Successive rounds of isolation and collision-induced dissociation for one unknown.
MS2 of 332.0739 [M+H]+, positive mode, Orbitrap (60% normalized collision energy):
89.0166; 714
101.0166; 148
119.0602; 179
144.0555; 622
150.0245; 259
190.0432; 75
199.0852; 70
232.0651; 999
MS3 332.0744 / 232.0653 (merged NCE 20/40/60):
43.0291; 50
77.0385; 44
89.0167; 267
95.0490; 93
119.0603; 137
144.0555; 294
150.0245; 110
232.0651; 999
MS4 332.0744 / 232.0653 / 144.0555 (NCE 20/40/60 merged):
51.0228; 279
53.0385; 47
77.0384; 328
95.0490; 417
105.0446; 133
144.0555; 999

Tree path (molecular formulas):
C13H14N7S2+, minus C3H4N2S gives C10H10N5S+
Suggest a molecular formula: C13H13N7S2. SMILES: Cc1nnc(SCc2nc(N)nc(Nc3ccccc3)n2)s1.
